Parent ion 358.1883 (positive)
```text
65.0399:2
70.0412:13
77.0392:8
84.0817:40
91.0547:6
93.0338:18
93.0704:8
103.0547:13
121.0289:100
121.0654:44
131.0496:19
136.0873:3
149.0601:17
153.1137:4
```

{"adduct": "[M+H]+", "candidate_formulas": "C15H24FN5O4 (-0.6 ppm), C15H32FNO3S2 (+0.7 ppm), C15H30ClF2N3S (-1.9 ppm), C18H23N5O3 (+2.6 ppm); 43 CHNOPSFCl formulas within 10 ppm", "formula": "C18H23N5O3", "fragments": "131.0496 C9H7O+; 121.0654 C8H9O+; 121.0289 C7H5O2+; 93.0338 C6H5O+; 84.0817 C5H10N+", "diagnostic_ions": "84.0817 = tetrahydropyridinium (piperidine type); 77.0392 = phenyl", "rdbe": "10", "smiles": "CCOc1ccccc1C(=O)NCC(=O)N1CCCCC1c1nc[nH]n1", "instrument": "Bruker timsTOF Pro 2", "collision_energy": "60 eV", "ccs": "185.2"}
